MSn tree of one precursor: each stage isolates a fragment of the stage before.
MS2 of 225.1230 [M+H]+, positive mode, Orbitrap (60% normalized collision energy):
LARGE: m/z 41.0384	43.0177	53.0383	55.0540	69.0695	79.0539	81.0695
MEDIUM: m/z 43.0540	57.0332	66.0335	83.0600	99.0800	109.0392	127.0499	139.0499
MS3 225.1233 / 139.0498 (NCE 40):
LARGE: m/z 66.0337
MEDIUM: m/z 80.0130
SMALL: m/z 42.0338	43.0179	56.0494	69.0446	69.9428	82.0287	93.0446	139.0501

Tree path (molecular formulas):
C11H17N2O3+, minus C5H10O gives C6H7N2O2+
1. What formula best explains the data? C11H16N2O3
2. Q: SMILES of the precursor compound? Cc1c(C(=O)O)cnn1CC1CCOCC1
